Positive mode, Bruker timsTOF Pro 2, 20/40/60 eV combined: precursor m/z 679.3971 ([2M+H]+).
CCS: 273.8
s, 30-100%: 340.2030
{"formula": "C20H25N3O2"}
